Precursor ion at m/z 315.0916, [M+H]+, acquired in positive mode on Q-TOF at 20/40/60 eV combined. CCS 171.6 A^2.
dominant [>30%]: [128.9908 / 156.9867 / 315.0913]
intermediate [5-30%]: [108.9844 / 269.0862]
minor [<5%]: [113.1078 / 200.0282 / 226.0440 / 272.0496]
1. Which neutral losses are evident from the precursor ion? CH2O2 (formic acid (or H2O + CO)) to 269.0862
2. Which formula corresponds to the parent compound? C14H16ClFN2O3
3. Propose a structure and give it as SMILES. CC(C(=O)O)N1CCN(C(=O)c2ccc(F)cc2Cl)CC1
